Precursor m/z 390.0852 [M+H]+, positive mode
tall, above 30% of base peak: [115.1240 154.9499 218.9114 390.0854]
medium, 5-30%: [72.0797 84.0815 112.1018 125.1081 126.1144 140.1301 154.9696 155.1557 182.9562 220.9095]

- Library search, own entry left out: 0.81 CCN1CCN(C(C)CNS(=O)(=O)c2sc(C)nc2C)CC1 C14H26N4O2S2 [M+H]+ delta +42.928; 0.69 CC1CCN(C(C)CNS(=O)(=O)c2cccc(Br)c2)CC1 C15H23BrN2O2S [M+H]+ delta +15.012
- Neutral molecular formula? C15H24BrN3O2S
- Exercise: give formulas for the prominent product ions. 218.9114 C6H4BrO2S+, 154.9499 C6H4Br+, 115.1240 C6H15N2+
- How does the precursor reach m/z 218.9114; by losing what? C9H21N3
- Identity: 4-bromo-N-[2-(4-ethylpiperazin-1-yl)propyl]benzene-1-sulfonamide
- Can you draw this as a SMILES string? CCN1CCN(C(C)CNS(=O)(=O)c2ccc(Br)cc2)CC1
- Instrument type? Bruker timsTOF Pro 2
- Collision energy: 40 eV
- CCS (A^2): 179.7
